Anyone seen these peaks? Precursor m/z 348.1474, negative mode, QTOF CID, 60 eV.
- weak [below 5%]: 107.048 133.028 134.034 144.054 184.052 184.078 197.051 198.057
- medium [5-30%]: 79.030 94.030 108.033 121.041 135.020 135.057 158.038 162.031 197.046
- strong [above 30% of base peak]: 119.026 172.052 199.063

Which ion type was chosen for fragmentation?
[M-H]-
Best-fit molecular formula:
C19H19N5O2
What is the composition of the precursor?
C19H18N5O2-
Top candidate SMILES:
c1cccc(COc2cc(NC(=O)N(C)Cc3cnccn3)ccn2)c1
Q: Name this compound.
1-[2-(benzyloxy)pyridin-4-yl]-3-methyl-3-[(pyrazin-2-yl)methyl]urea
